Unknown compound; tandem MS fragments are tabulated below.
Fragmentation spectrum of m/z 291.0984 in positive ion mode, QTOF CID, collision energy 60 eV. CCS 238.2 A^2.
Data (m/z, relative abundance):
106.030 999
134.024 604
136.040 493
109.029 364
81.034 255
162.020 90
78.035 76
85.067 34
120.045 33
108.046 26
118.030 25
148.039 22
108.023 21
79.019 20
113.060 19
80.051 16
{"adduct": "[M+H]+", "neutral_mass": "290.0903", "precursor_ion": "C14H15N2O5+", "fragments": "136.040 C7H6NO2+, 134.024 C7H4NO2+, 106.030 C6H4NO+", "formula": "C14H14N2O5", "rdbe": "9", "groups": "ester, amide, methoxy, benzene ring", "smiles": "COC(=O)C1(COc2ccc3oc(C(N)=O)nc3c2)CC1"}
